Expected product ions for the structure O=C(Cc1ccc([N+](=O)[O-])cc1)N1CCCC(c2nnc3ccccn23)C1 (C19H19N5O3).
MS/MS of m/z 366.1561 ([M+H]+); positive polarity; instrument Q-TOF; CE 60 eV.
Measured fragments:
78.0464	9
93.0451	19
132.0559	15
133.0636	21
134.0711	8
146.0716	25
172.0874	9
174.1030	100
